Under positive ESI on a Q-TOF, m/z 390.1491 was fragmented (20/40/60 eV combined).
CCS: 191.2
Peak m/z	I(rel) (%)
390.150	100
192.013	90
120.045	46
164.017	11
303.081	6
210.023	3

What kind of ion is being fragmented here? [M+H]+
Exact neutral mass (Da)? 389.1409
Interpret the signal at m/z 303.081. C15H15N2O3S+
Which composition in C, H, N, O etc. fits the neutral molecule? C19H23N3O4S
How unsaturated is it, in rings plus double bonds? 10
Inferred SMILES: Cc1ccc(-c2nc(C(=O)N3CC(C)C(C(=O)N4CCOCC4)C3)cs2)o1
